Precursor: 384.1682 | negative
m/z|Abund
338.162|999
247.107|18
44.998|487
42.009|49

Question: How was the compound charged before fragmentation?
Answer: [M+HCOO]-
Question: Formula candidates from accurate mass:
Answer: C13H24F3N5S (-1.3 ppm), C18H21N5O2 (+1.4 ppm), C10H25N7O4S (+3.3 ppm); 16 CHNOPSFCl formulas within 5 ppm
Question: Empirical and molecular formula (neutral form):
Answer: C18H21N5O2
Question: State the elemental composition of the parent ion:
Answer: C19H22N5O4-
Question: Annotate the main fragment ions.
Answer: 338.162 C18H20N5O2-
Question: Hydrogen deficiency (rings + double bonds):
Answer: 11
Question: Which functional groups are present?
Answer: benzene ring
Question: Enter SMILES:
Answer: CCOc1cc(CNc2nnnn2C)ccc1OCc1ccccc1
Question: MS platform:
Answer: Orbitrap ID-X
Question: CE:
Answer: NCE 15%
